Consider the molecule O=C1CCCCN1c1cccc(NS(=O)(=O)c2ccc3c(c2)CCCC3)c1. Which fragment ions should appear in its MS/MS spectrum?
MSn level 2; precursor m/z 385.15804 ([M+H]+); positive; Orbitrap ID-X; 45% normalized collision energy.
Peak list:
strong (>30%): 190.11018 [C11H14N2O+] 189.10228 [C11H13N2O+] 134.08379 [C8H10N2+] 162.11511 [C10H14N2+] 385.15838 [C21H25N2O3S+]
medium (5-30%): 161.10730 [C10H13N2+] 319.18104 350.14472 82.06501 [C5H8N+] 119.07287 [C8H9N+] 147.09160 [C9H11N2+] 121.07609 [C7H9N2+]
